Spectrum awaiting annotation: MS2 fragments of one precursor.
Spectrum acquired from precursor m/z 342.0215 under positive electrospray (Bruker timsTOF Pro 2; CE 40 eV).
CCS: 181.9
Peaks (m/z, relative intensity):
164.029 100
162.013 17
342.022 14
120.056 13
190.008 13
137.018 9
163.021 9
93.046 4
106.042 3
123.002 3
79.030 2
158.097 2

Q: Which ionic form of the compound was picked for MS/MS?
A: [M+H]+
Q: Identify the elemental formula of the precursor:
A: C15H9ClN5OS+
Q: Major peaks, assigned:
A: 164.029 C7H6N3S+; 162.013 C7H4N3S+
Q: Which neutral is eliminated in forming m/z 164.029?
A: C8H3ClN2O
Q: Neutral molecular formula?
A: C15H8ClN5OS
Q: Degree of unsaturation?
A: 14
Q: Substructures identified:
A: amide, nitrile, benzene ring, thiazole, pyrimidine, aryl chloride
Q: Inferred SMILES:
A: N#Cc1ccc(NC(=O)c2cnc(-c3ncccn3)s2)cc1Cl
